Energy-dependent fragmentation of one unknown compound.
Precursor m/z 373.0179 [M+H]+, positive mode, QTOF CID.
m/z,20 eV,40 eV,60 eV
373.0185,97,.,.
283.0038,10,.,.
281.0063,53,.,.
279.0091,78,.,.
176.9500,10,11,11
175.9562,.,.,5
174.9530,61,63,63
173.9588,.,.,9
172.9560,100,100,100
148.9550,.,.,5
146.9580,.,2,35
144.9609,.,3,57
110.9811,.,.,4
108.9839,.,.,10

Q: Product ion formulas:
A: 279.0091 C13H9Cl2N2O+, 172.9560 C7H3Cl2O+, 144.9609 C6H3Cl2+
Q: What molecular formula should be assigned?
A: C15H14Cl2N2O3S
Q: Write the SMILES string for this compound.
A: CCS(=O)(=O)Nc1ccc(NC(=O)c2ccc(Cl)cc2Cl)cc1
